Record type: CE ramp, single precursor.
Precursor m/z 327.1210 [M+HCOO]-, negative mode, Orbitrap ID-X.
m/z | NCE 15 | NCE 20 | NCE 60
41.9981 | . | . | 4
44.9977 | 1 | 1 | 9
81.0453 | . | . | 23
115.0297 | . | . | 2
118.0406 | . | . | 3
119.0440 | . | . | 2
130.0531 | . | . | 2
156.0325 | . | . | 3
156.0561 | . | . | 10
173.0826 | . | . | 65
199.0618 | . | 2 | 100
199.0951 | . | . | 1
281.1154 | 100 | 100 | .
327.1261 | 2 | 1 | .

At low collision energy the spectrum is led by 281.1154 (C14H13N6O-); at high energy, 199.0618 (C10H7N4O-) takes over.
1. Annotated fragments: 281.1154 C14H13N6O-; 199.0618 C10H7N4O-; 173.0826 C9H9N4-; 156.0561 C9H6N3-; 81.0453 C4H5N2-
2. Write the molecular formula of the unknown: C14H14N6O
3. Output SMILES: n1cc(C(=O)Nc2cccc(-c3n[nH]c(C)n3)c2)cn1C
